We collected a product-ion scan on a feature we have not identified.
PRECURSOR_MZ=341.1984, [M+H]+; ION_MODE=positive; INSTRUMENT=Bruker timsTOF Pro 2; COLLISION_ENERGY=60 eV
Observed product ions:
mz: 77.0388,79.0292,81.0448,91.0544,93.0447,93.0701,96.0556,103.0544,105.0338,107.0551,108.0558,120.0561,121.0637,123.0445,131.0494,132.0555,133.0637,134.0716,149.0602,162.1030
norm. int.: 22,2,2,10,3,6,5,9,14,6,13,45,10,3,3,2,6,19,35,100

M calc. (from [M+H]+): 341.1984 - 1.0073 = 340.1911 Da
formula_candidates=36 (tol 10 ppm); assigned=C19H24N4O2; error=+3.5 ppm; rdbe=10
Fragment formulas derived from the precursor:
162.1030 C9H12N3+, loss of C10H13NO2
149.0602 C9H9O2+, loss of C10H16N4
134.0716 C7H8N3+, loss of C12H17NO2
120.0561 C6H6N3+, loss of C13H19NO2
77.0388 C6H5+, loss of C13H20N4O2; phenyl
Substructures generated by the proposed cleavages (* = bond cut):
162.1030 *CC1CCCN1c1cccnn1
149.0602 *Cc1cccc2c1OCCO2
134.0716 *CCCN(*)c1cccnn1
120.0561 *CCN(*)c1cccnn1
Which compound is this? [(2,3-dihydro-1,4-benzodioxin-5-yl)methyl](methyl){[1-(pyridazin-3-yl)pyrrolidin-2-yl]methyl}amine, C19H24N4O2, SMILES CN(Cc1cccc2c1OCCO2)CC1CCCN1c1cccnn1.
